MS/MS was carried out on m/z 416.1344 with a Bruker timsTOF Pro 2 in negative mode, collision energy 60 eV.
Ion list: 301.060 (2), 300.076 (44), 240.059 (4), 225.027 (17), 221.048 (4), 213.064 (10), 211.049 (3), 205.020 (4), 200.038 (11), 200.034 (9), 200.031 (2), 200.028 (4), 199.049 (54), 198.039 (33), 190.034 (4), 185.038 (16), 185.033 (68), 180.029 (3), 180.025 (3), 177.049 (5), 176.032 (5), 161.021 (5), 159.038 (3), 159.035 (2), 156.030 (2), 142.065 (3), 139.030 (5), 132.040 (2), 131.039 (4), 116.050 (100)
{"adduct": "[M-H]-", "formula": "C20H18F3N5O2", "smiles": "O=C(Nc1cc(C(F)(F)F)ccc1N1CCOCC1)c1cn(-c2ccccc2)nn1"}
